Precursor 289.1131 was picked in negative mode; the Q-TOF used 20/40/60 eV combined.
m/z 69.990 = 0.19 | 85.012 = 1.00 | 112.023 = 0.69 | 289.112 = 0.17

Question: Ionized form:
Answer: [M-H]-
Question: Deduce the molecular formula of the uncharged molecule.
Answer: C14H18N4OS
Question: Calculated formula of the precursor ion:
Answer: C14H17N4OS-
Question: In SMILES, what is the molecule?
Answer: C1CC(CNC(=O)c2scnc2CC)Cn2ccnc21
